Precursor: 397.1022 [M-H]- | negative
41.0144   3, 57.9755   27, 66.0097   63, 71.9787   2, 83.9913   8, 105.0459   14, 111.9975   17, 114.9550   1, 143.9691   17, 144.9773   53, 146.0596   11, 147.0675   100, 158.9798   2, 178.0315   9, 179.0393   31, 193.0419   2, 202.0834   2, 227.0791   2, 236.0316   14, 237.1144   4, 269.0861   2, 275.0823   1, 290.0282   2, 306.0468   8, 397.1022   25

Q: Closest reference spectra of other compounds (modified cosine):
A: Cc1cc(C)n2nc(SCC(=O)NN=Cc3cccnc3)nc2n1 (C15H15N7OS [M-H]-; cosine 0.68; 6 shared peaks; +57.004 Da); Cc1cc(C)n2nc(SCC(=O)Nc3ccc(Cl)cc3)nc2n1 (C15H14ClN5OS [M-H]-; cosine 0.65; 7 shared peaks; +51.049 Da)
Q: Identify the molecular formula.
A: C17H18N8S2
Q: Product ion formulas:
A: 147.0675 C7H7N4-, 144.9773 C3H3N3S2-, 66.0097 C2N3-
Q: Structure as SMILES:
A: Cc1cc(C)n2nc(SCc3nnc(SCc4ccccc4)n3N)nc2n1
Q: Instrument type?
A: Orbitrap ID-X, MSn scans merged into one pseudo-MS2
Q: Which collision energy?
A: stepped or merged NCE 20/30/40/60
